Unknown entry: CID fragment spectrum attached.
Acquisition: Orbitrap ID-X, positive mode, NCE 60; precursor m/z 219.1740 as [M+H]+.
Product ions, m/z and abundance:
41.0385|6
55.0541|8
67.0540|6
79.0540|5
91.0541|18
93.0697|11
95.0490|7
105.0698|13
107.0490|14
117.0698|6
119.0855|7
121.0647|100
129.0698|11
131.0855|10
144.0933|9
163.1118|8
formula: C15H22O
smiles: CC1CCCC2=CC(=O)C3C(C3(C)C)C21C
name: Aristolone
